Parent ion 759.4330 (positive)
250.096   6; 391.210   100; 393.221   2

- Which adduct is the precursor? [2M+Na]+
- Give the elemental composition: C21H28N4O2
- Propose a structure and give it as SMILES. O=C(NCCc1nccn1Cc1ccccc1)N1CCC2(CCCOC2)C1
- MS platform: Bruker timsTOF Pro 2
- Which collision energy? 40 eV
- CCS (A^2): 279.3
